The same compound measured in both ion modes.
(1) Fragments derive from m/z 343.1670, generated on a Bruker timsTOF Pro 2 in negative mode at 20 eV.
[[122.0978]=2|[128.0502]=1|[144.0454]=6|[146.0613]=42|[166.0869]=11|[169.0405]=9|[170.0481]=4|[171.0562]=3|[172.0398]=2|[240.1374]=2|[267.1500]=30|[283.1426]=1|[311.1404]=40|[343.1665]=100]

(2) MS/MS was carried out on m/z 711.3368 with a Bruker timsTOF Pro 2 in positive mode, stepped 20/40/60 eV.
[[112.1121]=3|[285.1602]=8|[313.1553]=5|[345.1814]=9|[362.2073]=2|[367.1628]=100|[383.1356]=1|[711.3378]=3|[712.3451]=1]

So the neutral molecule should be 344.1743 from 343.1670 as [M-H]-, 344.1738 from 711.3368 as [2M+Na]+.
- Which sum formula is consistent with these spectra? C19H24N2O4
- Annotated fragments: from the [M-H]- precursor, 311.1404 C18H19N2O3-; 267.1500 C17H19N2O-; 169.0405 C10H5N2O-; 166.0869 C9H12NO2-; 146.0613 C9H8NO-
- Proposed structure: O=C(CC1C(=O)Nc2ccccc21)NC1(C(=O)OC)CCCCCC1
